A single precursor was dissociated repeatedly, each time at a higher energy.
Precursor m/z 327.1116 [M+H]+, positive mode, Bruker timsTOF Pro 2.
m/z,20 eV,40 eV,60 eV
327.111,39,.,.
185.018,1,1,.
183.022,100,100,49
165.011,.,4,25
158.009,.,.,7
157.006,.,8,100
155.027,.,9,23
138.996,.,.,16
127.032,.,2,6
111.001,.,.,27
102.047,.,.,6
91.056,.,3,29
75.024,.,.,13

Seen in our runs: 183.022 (C9H8ClO2+) tops the low-energy scan, 157.006 (C7H6ClO2+) tops the high-energy scan.
List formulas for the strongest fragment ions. 183.022 C9H8ClO2+; 165.011 C9H6ClO+; 157.006 C7H6ClO2+; 155.027 C8H8ClO+; 138.996 C7H4ClO+; 111.001 C6H4Cl+; 91.056 C7H7+; 75.024 C6H3+
Formula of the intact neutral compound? C15H19ClN2O4
Proposed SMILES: NC(=O)C1(O)CCCN(Cc2cc(Cl)c3c(c2)OCCO3)C1
